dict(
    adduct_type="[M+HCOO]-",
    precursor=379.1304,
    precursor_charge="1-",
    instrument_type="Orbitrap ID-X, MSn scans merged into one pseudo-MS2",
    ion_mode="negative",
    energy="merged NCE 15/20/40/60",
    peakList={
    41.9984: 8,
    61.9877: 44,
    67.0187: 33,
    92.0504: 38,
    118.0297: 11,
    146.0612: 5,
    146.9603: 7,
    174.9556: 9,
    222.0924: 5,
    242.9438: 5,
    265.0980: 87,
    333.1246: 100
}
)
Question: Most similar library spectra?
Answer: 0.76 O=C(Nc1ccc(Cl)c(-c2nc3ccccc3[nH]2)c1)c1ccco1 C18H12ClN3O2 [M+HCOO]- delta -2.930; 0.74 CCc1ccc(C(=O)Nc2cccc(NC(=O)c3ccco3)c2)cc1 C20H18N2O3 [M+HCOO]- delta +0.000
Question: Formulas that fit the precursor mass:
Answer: C13H23F4O3P (+0.3 ppm), C20H18N2O3 (+1.4 ppm), C12H19F5N2O3 (+1.8 ppm), C8H18F4N8S (+3.2 ppm); 32 CHNOPSFCl formulas within 5 ppm
Question: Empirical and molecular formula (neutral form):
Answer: C20H18N2O3
Question: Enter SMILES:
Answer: Cc1cc(C)cc(NC(=O)c2ccc(NC(=O)c3ccco3)cc2)c1
